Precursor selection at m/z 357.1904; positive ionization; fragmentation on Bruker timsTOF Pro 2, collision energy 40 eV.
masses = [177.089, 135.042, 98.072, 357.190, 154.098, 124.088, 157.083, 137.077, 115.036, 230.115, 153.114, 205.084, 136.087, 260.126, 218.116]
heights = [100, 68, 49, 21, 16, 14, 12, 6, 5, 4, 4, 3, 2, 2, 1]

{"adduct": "[M+H]+", "candidate_formulas": "C17H23F3N4O (+2.0 ppm), C22H28O2S (+6.0 ppm), C12H26F2N6O2S (+7.1 ppm); 51 CHNOPSFCl formulas within 10 ppm", "formula": "C17H23F3N4O", "smiles": "Cc1nc(C)n(C2CN(C(=O)C3C4CCC(CC4)C3C(F)(F)F)C2)n1"}
